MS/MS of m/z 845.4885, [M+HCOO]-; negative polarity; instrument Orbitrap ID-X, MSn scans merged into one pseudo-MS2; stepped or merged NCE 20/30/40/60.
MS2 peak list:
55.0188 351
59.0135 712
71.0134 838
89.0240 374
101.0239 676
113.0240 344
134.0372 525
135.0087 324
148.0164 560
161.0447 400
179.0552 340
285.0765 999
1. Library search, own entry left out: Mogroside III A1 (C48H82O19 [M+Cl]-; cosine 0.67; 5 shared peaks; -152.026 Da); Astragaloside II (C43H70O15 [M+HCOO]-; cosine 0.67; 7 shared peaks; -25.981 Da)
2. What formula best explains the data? C42H72O14
3. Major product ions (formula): 179.0552 C6H11O6-; 161.0447 C6H9O5-; 113.0240 C5H5O3-; 101.0239 C4H5O3-; 89.0240 C3H5O3-; 71.0134 C3H3O2-; 59.0135 C2H3O2-; 55.0188 C3H3O-
4. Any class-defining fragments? 113.0240 = hexuronic-acid or hexose ring fragment; 59.0135 = acetate or sugar cross-ring ion
5. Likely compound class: Lipids and lipid-like molecules / Steroids and steroid derivatives
6. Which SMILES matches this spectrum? CC(CCC(OC1OC(COC2OC(CO)C(O)C(O)C2O)C(O)C(O)C1O)C(C)(C)O)C1CCC2(C)C3CC=C4C(CCC(O)C4(C)C)C3(C)C(O)CC12C
7. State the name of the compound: Mogroside IIA1
